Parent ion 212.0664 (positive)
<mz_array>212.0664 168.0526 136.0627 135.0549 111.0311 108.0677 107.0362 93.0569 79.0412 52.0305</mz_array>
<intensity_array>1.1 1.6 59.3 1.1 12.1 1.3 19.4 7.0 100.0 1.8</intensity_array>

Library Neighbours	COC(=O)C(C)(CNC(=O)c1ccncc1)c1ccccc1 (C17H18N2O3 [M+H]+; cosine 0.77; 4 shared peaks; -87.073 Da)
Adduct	[M+H]+
Neutral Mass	211.0593
Formula	C8H9N3O4
Class	Pyridinecarboxylic acids and derivatives
Groups	amide; nitro; pyridine
Smiles	n1cccc(C(=O)NCCO[N+](=O)[O-])c1
Name	Nicorandil
Instrument	Orbitrap ID-X
Collision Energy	NCE 15/20/60 merged
